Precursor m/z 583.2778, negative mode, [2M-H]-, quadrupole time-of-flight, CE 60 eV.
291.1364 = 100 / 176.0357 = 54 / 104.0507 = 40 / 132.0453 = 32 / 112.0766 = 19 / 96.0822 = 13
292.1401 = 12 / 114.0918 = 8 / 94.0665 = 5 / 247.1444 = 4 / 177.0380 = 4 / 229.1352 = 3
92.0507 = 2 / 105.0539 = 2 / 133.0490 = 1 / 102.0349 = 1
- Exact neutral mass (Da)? 292.1423
- MolecularFormula: C15H20N2O4
- Major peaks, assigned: 291.1364 C15H19N2O4-, 176.0357 C9H6NO3-, 132.0453 C8H6NO-, 112.0766 C6H10NO-, 104.0507 C7H6N-
- functional_groups: carboxylic acid; alcohol; urea; benzene ring; piperidine
- Propose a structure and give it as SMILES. CC1CC(O)CN(C(=O)NCc2cccc(C(=O)O)c2)C1
